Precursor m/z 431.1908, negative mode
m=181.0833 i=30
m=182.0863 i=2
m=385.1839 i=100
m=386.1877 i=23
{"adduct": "[M+HCOO]-", "candidate_formulas": "C13H31N4O7P (-1.1 ppm), C21H24F2N4O (+2.0 ppm), C21H32F2S2 (+3.2 ppm), C15H34N2O5S2 (+4.4 ppm), C19H26N6OS (+9.6 ppm); 78 CHNOPSFCl formulas within 10 ppm", "formula": "C21H24F2N4O", "precursor_ion": "C22H25F2N4O3-", "groups": "amide, benzene ring, pyrrolidine, aryl fluoride", "smiles": "O=C(NCC1CCCN1c1cccnn1)C1(c2cc(F)cc(F)c2)CCCC1", "instrument": "Bruker timsTOF Pro 2", "collision_energy": "20 eV", "ccs": "200.8"}
